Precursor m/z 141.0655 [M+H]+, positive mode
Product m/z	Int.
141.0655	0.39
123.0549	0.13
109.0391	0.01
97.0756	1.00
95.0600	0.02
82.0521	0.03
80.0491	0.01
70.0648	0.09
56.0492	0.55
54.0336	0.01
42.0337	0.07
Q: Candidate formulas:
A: C6H8N2O2 (-2.5 ppm)
Q: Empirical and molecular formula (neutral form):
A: C6H8N2O2
Q: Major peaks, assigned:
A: 123.0549 C6H7N2O+, 97.0756 C5H9N2+, 82.0521 C4H6N2+
Q: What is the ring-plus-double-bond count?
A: 4
Q: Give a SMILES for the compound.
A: Cc1cnn(C)c1C(=O)O
Q: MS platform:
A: Orbitrap ID-X
Q: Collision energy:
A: NCE 30%
